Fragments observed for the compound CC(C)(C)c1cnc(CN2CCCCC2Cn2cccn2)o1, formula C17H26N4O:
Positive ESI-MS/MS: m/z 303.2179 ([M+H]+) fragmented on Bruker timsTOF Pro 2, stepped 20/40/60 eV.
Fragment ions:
82.0656 30 C5H8N+
96.0816 20 C6H10N+
98.0972 7 C6H12N+
110.0973 100 C7H12N+
138.0922 12 C8H12NO+
178.1348 48 C10H16N3+
235.1812 39 C14H23N2O+
303.2188 92 C17H27N4O+
Collision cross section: 175.8
